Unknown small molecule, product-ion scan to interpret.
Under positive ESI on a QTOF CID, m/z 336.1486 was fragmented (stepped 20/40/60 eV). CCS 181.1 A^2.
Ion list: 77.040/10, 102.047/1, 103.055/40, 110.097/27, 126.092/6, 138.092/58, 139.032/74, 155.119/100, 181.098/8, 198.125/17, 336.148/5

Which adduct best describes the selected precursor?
[M+H]+
Top-ranked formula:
C17H22ClN3O2
Key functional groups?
urea, benzene ring, aryl chloride
Structure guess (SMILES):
Clc1ccc(C(C)NC(=O)NCc2nc(C(C)(C)C)co2)cc1
Assigned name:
3-[(4-tert-butyl-1,3-oxazol-2-yl)methyl]-1-[(1R)-1-(4-chlorophenyl)ethyl]urea
